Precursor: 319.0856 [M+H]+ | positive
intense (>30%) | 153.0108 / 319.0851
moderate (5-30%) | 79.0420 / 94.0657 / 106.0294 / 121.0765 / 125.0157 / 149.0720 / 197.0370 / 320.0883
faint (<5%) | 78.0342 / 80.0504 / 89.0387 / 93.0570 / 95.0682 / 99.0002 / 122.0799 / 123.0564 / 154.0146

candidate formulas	C10H17ClF2N2O5 (-3.4 ppm), C16H15ClN2O3 (+3.8 ppm), C13H19Cl2F3O (+5.7 ppm), C11H24Cl2N2S2 (+7.9 ppm), C12H11FN8S (-8.9 ppm); 73 CHNOPSFCl formulas within 10 ppm
formula	C16H15ClN2O3
diagnostic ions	125.0157 = chlorobenzyl
rdbe	10
smiles	Cc1cccc(C(=O)OCCNC(=O)c2ccncc2)c1Cl
instrument	Bruker timsTOF Pro 2
collision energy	20/40/60 eV combined
ccs	176.5
